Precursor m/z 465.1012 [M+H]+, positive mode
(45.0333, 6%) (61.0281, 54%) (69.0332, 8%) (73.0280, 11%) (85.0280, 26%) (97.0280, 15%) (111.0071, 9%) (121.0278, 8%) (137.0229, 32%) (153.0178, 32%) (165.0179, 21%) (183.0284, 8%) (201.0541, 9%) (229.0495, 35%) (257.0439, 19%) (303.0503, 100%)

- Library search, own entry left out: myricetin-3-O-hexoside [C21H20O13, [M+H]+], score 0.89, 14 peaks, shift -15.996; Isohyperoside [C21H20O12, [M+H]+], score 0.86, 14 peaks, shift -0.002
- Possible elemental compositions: C25H18ClFN2O4 (0.0 ppm), C18H17F5N4O3S (-0.5 ppm), C21H20O12 (-3.3 ppm), C25H21Cl2F3O (+3.8 ppm), C26H21FO3S2 (+5.0 ppm); 204 CHNOPSFCl formulas within 5 ppm
- Give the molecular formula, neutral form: C21H20O12
- What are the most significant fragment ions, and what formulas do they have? 303.0503 C15H11O7+, 153.0178 C7H5O4+, 61.0281 C2H5O2+
- So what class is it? Phenylpropanoids and polyketides > Flavonoids > Flavonoid glycosides
- Which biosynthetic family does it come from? Shikimates and Phenylpropanoids > Flavonoids > Flavonols
- Elucidated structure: O=c1c(OC2OC(CO)C(O)C(O)C2O)c(-c2ccc(O)c(O)c2)oc2cc(O)cc(O)c12
- Reported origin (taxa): Hypericum perforatum, Malus pumila, Malus domestica and others
- Instrument: Orbitrap ID-X
- Collision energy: 60% (normalized)
